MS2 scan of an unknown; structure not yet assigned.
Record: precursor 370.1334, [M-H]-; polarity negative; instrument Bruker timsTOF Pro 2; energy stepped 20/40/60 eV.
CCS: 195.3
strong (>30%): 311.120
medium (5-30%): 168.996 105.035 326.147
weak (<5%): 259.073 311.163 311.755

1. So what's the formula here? C17H25NO6S
2. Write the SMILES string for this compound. COc1ccc(CC(=O)O)cc1S(=O)(=O)N(C)C1CCC(OC)CC1
